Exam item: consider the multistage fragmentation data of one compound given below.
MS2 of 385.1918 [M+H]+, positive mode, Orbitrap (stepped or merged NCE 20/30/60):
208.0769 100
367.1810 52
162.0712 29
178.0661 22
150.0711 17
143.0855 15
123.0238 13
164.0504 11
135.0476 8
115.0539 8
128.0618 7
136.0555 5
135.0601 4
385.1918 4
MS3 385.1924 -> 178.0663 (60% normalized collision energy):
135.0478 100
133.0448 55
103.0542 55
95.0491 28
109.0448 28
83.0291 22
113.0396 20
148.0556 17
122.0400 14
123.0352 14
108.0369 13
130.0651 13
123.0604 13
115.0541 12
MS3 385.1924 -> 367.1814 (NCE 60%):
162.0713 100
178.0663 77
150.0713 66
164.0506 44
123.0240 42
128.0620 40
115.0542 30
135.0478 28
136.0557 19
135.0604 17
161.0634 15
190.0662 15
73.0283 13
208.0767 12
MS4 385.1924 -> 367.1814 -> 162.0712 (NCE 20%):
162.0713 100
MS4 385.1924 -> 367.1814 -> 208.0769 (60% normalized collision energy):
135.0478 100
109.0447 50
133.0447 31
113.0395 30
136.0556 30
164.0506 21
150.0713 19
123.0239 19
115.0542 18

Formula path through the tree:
C22H26FN2O3+ -(C12H17NO2)-> C10H9FNO+
C22H26FN2O3+ -(H2O)-> C22H24FN2O2+ -(C12H15NO2)-> C10H9FN+
C22H26FN2O3+ -(H2O)-> C22H24FN2O2+ -(C11H13N)-> C11H11FNO2+
Provide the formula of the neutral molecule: C22H25FN2O3
Structure, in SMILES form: O=C(NCC1(C(O)c2ccccc2)CC1)c1cc(F)ccc1N1CCOCC1
